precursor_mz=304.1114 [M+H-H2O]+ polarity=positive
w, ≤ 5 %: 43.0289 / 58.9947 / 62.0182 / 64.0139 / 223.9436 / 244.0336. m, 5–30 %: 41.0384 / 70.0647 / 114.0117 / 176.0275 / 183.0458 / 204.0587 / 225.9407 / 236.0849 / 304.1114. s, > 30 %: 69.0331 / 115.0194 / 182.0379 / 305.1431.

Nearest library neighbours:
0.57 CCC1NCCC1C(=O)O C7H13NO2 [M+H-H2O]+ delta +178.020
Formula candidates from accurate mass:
C15H19N3O3S (-0.1 ppm), C9H18F3N3O6 (-0.3 ppm), C18H15F4N (+1.9 ppm), C11H22ClF2NO5 (-2.4 ppm); 26 CHNOPSFCl formulas within 5 ppm
Which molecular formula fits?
C15H19N3O3S
Formula, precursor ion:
C15H18N3O2S+
Give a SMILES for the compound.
Cc1cccc(C)c1OCC(=O)NNC(=S)NC(=O)C1CC1
Structure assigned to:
N-({2-[(2,6-dimethylphenoxy)acetyl]hydrazino}carbothioyl)cyclopropanecarboxamide
Instrument:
Orbitrap ID-X
Energy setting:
NCE 20/30/60 merged
